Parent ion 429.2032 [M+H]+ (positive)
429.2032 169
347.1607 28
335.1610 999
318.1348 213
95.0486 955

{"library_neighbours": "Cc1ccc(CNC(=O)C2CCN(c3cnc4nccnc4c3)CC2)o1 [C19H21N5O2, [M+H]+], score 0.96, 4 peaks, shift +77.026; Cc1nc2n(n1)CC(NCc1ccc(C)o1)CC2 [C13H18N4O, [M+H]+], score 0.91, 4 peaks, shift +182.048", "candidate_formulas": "C24H24N6O2 (-0.4 ppm), C18H31F3N2O4S (+0.6 ppm), C13H26F6N6O3 (-2.6 ppm), C21H30F2N2O3S (+3.3 ppm), C14H30F5N4O3P (-3.8 ppm); 69 CHNOPSFCl formulas within 5 ppm", "formula": "C24H24N6O2", "fragments": "335.1610 C18H19N6O+; 318.1348 C18H16N5O+; 95.0486 C6H7O+", "groups": "amide, benzene ring, furan, pyrazole", "smiles": "Cc1ccc(CNC(=O)CCc2nnc3c4cc(-c5ccc(C)c(C)c5)nn4ccn23)o1", "instrument": "Orbitrap ID-X", "collision_energy": "NCE 20%"}
